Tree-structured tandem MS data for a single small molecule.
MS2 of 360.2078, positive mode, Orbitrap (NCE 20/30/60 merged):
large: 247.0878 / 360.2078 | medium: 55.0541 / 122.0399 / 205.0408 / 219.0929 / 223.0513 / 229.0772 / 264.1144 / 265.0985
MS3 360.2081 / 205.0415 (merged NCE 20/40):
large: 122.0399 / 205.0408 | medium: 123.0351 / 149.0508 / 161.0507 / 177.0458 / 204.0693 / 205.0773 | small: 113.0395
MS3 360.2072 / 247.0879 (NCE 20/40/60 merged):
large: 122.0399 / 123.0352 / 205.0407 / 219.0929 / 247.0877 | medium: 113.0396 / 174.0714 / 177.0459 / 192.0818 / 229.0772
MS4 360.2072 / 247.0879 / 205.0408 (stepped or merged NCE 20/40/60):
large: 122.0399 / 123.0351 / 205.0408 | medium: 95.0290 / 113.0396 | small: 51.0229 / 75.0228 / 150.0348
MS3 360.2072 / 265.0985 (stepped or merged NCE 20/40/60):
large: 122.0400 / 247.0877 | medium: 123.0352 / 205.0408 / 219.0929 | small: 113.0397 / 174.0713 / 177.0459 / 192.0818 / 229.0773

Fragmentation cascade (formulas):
C20H27FN3O2+, minus C10H21N gives C10H6FN2O2+
C20H27FN3O2+, minus C7H15N gives C13H12FN2O2+, minus C3H6 gives C10H6FN2O2+
C20H27FN3O2+, minus C4H14FN gives C16H13N2O2+
1. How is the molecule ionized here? [M+H]+
2. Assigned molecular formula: C20H26FN3O2
3. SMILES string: C1CCC(C)C(NC(=O)c2nn(-c3ccc(F)cc3)cc2OCCC)C1
